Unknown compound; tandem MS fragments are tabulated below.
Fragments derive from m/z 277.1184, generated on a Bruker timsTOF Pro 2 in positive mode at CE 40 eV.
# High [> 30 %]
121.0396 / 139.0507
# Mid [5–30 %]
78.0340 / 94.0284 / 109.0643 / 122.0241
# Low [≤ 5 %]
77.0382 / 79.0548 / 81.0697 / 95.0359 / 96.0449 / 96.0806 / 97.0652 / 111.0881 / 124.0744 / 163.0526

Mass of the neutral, [M+H]+ basis: 277.1184 - 1.0073 = 276.1111 Da
My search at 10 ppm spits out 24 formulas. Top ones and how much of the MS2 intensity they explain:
C14H16N2O4 +0.4 ppm, 98%
C8H17N6O3P +4.2 ppm, 99%
C12H13FN6O -8.6 ppm, 98%
C12H15F3N2O2 +9.3 ppm, 97%
Fragment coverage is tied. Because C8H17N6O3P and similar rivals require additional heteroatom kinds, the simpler C14H16N2O4 is chosen (+0.4 ppm; RDBE 8).
Assign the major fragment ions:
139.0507 C6H7N2O2+, loss of C8H10O2
124.0744 C7H10NO+, loss of C7H7NO3
122.0241 C6H4NO2+, loss of C8H13NO2
121.0396 C6H5N2O+, loss of C8H12O3
109.0643 C7H9O+, loss of C7H8N2O3
94.0284 C5H4NO+, loss of C9H13NO3
81.0697 C6H9+, loss of C8H8N2O4
79.0548 C6H7+, loss of C8H10N2O4
78.0340 C5H4N+, loss of C9H13NO4
Correct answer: COCC(NC(=O)c1ccc(O)nc1)c1ccc(C)o1 with formula C14H16N2O4
